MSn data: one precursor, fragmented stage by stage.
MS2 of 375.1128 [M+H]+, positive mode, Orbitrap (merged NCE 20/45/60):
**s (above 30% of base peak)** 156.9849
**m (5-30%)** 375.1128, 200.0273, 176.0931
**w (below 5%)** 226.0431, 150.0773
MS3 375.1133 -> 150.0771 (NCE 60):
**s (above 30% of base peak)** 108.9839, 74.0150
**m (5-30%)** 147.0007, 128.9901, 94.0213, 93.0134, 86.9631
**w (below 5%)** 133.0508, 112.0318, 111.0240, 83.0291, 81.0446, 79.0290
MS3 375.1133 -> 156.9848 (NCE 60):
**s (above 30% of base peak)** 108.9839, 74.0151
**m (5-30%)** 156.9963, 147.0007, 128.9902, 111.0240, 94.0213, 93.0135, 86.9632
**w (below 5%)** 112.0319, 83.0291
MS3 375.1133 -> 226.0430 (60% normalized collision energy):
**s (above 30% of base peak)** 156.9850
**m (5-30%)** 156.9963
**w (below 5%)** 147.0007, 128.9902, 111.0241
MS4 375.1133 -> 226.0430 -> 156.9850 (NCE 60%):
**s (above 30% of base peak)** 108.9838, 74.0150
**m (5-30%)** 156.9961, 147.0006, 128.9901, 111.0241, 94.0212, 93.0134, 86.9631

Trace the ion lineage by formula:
C17H17ClFN6O+ -(C11H9ClFNO)-> C6H8N5+
C17H17ClFN6O+ -(C10H14N6)-> C7H3ClFO+
C17H17ClFN6O+ -(C6H7N5)-> C11H10ClFNO+ -(C4H7N)-> C7H3ClFO+
- Elemental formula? C17H16ClFN6O
- Annotation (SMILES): Cn1cnc2c(N3CCN(C(=O)c4ccc(Cl)cc4F)CC3)ncnc21
